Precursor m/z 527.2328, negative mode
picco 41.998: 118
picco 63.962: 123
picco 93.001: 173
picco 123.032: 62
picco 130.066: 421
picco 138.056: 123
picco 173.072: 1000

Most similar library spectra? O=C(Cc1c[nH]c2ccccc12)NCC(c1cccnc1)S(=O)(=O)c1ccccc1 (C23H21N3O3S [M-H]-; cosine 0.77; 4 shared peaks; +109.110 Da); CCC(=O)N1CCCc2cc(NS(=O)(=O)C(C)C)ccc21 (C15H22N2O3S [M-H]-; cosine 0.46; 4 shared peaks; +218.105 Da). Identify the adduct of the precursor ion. [M-H]-. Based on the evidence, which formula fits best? C27H36N4O5S. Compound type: Indoles and derivatives / Indolecarboxylic acids and derivatives. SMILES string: CCS(=O)(=O)N1CCC(C(C)n2c(C)c(C(=O)NCc3c(OC)cc(C)[nH]c3=O)c3ccccc32)CC1. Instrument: Orbitrap ID-X. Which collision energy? NCE 60.
